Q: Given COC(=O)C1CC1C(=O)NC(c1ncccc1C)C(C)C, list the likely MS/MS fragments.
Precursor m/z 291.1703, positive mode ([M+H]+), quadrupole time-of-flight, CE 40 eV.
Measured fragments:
(148.112, 100) (133.089, 10) (132.081, 8) (127.040, 3) (120.081, 5) (118.066, 15) (107.073, 25) (106.066, 21) (99.045, 3) (92.050, 3)
